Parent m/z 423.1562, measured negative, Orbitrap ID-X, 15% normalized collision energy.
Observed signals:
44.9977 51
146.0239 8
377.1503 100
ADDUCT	[M+HCOO]-
NEUTRAL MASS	378.1580
CANDIDATE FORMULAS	C22H22N2O4 (+0.1 ppm), C14H23F5N2O4 (+0.5 ppm), C15H28ClN4O3P (-2.0 ppm); 49 CHNOPSFCl formulas within 5 ppm
FORMULA	C22H22N2O4
SMILES	CC(C)(C(=O)NCc1cccc2c1CCOC2)N1C(=O)c2ccccc2C1=O
